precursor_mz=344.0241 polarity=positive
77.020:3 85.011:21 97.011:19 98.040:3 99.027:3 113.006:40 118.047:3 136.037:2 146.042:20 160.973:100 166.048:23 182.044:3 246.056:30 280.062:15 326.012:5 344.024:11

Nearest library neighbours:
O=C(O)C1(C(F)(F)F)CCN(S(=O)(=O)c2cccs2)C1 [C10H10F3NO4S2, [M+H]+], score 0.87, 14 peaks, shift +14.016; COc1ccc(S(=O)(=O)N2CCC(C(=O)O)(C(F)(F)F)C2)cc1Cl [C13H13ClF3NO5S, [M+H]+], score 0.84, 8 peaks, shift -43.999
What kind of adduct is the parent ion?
[M+H]+
What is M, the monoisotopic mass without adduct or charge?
343.0160
Which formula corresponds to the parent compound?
C11H12F3NO4S2
Major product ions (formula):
326.012 C11H11F3NO3S2+; 166.048 C6H7F3NO+; 160.973 C5H5O2S2+; 118.047 C5H6F2N+
RDBE:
5
Annotation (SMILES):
Cc1ccc(S(=O)(=O)N2CCC(C(=O)O)(C(F)(F)F)C2)s1
Which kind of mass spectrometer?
Bruker timsTOF Pro 2
CE:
stepped 20/40/60 eV
Collision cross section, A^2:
163.0
